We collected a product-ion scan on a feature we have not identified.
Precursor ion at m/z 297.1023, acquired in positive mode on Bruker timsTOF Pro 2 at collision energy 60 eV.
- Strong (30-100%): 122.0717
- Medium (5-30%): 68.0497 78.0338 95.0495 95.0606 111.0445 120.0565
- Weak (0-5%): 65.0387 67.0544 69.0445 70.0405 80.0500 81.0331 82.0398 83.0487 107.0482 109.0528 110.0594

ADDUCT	[M+H]+
NEUTRAL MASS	296.0943
FORMULA	C12H16N4O3S
SMILES	Cc1cc(S(=O)(=O)NC2CCCn3ncnc32)c(C)o1
NAME	2,5-dimethyl-N-{5H,6H,7H,8H-[1,2,4]triazolo[1,5-a]pyridin-8-yl}furan-3-sulfonamide
